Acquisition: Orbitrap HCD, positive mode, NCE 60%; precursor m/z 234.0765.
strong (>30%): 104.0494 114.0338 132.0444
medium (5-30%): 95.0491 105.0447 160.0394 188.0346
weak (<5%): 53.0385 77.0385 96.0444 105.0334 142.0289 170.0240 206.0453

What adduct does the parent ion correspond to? [M+H]+
What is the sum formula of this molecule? C12H11NO4
Annotation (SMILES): CCOC(=O)C1C(=O)C(=O)Nc2ccccc21
